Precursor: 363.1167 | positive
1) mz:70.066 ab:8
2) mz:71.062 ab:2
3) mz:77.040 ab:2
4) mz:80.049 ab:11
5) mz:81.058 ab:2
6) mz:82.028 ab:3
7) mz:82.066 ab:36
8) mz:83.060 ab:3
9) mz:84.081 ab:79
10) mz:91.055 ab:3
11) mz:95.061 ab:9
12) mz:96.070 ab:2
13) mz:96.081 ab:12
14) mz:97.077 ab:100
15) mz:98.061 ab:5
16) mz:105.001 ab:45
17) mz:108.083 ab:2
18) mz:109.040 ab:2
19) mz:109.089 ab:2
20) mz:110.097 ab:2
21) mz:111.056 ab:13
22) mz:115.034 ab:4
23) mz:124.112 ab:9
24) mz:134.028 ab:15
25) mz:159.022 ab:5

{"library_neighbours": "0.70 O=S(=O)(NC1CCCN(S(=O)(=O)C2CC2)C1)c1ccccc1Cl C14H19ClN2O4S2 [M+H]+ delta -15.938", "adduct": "[M+H]+", "formula": "C13H22N4O4S2", "precursor_ion": "C13H23N4O4S2+", "smiles": "Cc1cnn(C)c1S(=O)(=O)NC1CCCN(S(=O)(=O)C2CC2)C1", "instrument": "Bruker timsTOF Pro 2", "collision_energy": "60 eV", "ccs": "172.1"}
